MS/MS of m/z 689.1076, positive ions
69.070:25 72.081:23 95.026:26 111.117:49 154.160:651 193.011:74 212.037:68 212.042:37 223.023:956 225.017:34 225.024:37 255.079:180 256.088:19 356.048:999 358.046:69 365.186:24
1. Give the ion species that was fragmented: [2M+Na]+
2. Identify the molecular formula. C15H12FN3O3S
3. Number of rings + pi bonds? 11
4. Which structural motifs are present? ester; amide; methoxy; benzene ring; thiophene; imidazole; aryl fluoride
5. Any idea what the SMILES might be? COC(=O)c1sc2cccc(F)c2c1CNC(=O)c1cnc[nH]1
6. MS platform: Bruker timsTOF Pro 2
7. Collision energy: 60 eV
8. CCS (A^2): 248.5
